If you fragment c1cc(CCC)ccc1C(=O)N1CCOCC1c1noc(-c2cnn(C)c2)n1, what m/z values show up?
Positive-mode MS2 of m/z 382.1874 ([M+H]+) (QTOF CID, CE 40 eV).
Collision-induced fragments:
91.0543   10% (C7H7+)
119.0856   8% (C9H11+)
147.0808   100% (C10H11O+)
CCS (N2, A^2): 198.6
